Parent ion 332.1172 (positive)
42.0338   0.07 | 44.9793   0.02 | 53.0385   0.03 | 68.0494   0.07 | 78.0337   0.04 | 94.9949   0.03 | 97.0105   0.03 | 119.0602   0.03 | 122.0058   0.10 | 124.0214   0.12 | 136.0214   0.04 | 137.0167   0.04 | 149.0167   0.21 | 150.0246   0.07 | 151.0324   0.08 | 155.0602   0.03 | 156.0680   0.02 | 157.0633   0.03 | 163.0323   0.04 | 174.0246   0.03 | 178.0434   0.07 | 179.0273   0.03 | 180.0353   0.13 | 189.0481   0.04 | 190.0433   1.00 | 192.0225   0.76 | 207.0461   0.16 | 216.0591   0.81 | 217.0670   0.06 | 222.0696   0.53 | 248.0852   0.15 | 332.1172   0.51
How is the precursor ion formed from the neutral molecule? [M+H]+. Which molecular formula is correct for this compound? C15H17N5O2S. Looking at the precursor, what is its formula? C15H18N5O2S+. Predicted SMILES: COC1CC(c2nnc(C)o2)N(c2ncnc3sc(C)cc23)C1. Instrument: Orbitrap ID-X, MSn scans merged into one pseudo-MS2. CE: NCE 20/40/45/60 merged.
